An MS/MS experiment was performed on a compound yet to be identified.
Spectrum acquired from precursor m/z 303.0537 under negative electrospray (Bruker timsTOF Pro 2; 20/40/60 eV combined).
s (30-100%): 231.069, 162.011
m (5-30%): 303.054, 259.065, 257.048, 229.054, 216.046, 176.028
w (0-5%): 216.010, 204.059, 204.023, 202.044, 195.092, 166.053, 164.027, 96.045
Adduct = [M-H]-
Formula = C15H13ClN2O3
Smiles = O=C(O)CN(C(=O)c1ccnc2cc(Cl)ccc12)C1CC1
